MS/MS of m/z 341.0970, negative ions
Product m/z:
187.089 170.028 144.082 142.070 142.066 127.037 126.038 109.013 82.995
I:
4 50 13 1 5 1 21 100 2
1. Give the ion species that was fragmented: [M-H]-
2. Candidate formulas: C18H18N2O3S (+1.4 ppm), C16H23O4PS (-3.5 ppm), C16H15FN6S (-5.9 ppm), C12H23ClN2O5S (+7.8 ppm); 88 CHNOPSFCl formulas within 10 ppm
3. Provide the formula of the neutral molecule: C18H18N2O3S
4. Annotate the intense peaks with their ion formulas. 187.089 C11H11N2O-; 170.028 C7H8NO2S-; 144.082 C10H10N-; 142.066 C10H8N-; 126.038 C6H8NS-; 109.013 C6H5S-
5. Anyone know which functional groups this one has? carboxylic acid, amide, benzene ring, indole, thiophene
6. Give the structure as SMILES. N(C(=O)Cc1c[nH]c2c(C)cccc12)C(CC(=O)O)c1cccs1
7. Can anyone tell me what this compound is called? 3-[2-(7-methyl-1H-indol-3-yl)acetamido]-3-(thiophen-2-yl)propanoic acid
8. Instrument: Bruker timsTOF Pro 2
9. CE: 40 eV
10. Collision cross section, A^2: 183.4
